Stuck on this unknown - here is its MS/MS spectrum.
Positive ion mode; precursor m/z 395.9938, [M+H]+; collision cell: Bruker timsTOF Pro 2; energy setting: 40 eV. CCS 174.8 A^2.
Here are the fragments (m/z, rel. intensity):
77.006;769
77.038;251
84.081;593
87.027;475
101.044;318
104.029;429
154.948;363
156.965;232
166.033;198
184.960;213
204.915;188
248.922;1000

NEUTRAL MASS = 394.9861
PRECURSOR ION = C13H19BrNO4S2+
FRAGMENTS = 248.922 C7H6BrO3S+, 156.965 C6H6Br+, 104.029 C4H8OS+, 101.044 C5H9S+, 87.027 C4H7S+, 84.081 C5H10N+, 77.038 C6H5+, 77.006 C2H5OS+
DIAGNOSTIC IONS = 77.038 = phenyl
FORMULA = C13H18BrNO4S2
RDBE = 5
SMILES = COc1ccc(Br)cc1S(=O)(=O)N1CCS(=O)CC(C)C1
